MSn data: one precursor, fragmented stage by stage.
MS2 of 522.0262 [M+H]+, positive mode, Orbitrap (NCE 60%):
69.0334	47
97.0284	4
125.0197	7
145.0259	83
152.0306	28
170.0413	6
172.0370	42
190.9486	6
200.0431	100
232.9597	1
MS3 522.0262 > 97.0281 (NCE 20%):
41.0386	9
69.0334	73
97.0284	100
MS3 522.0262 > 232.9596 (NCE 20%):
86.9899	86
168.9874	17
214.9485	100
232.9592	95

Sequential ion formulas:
C20H17Cl2F3N3O4S+ -(C15H12Cl2F3N3O2S)-> C5H5O2+
{"formula": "C20H16Cl2F3N3O4S", "smiles": "OCC1OC(Sc2ccc(Cl)c(Cl)c2)C(O)C(n2cc(-c3cc(F)c(F)c(F)c3)nn2)C1O"}
